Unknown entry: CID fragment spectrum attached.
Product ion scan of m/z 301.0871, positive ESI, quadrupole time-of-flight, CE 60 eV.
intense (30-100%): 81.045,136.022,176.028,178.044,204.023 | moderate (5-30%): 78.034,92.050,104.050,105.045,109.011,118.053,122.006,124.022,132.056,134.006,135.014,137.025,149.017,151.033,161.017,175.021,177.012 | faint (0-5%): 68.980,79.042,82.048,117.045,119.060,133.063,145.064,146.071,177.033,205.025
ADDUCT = [M+H]+
FORMULA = C13H12N6OS
SMILES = O=C(NCc1ncc[nH]1)Nc1nc(-c2cccnc2)cs1
